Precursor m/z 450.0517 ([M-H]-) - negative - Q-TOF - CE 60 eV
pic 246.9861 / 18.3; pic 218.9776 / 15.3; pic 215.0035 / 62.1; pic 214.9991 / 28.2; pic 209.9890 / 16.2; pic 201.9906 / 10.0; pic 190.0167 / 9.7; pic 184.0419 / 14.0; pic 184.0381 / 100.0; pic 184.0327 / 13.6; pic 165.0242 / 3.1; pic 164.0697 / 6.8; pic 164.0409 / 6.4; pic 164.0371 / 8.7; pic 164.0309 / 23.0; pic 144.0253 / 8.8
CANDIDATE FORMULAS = C18H13ClF3N7S (-0.9 ppm), C17H15Cl2N7O4 (+6.0 ppm), C12H12F3N9O5S (-9.9 ppm); 345 CHNOPSFCl formulas within 10 ppm
FORMULA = C18H13ClF3N7S
FRAGMENTS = 218.9776 C10H4ClN2S-, 209.9890 C8H5ClN3S-, 190.0167 C9H5ClN3-
SMILES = Cn1c(SCc2nnnn2-c2ccc(C(F)(F)F)cc2)nnc1-c1ccccc1Cl
